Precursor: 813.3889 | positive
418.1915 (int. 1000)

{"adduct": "[2M+Na]+", "formula": "C23H26FN3O2", "precursor_ion": "C46H52F2N6NaO4+", "instrument": "Bruker timsTOF Pro 2", "collision_energy": "40 eV", "ccs": "285.5"}
